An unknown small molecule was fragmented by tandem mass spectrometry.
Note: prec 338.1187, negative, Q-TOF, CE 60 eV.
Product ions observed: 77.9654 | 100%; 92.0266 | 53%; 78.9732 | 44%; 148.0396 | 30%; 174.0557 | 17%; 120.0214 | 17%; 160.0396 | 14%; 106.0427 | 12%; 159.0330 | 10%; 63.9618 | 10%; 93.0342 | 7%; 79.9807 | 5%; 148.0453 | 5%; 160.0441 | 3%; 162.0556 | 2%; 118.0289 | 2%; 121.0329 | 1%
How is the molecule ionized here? [M-H]-. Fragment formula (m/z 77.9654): NO2S-. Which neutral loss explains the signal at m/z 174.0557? C5H12N2O2S. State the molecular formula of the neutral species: C15H21N3O4S. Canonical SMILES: NS(=O)(=O)N1CCN(C(=O)c2ccc(OCC3CC3)cc2)CC1.
